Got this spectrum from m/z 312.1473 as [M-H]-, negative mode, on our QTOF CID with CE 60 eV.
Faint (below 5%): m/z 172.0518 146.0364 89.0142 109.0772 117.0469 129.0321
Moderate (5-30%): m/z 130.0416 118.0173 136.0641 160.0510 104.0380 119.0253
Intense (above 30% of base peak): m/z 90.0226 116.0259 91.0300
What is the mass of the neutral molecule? 313.1539. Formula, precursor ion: C16H18N5O2-. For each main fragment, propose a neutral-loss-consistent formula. 160.0510 C8H6N3O-; 130.0416 C7H4N3-; 116.0259 C6H2N3-; 91.0300 C5H3N2-; 90.0226 C5H2N2-. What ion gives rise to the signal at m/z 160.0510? C8H6N3O-. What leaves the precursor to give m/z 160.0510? C8H12N2O. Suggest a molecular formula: C16H19N5O2. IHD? 10. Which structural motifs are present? amide; nitrile; morpholine; pyrazole. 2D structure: Cc1nn(C)c(C)c1C1COCCN1C(=O)c1c[nH]c(C#N)c1.
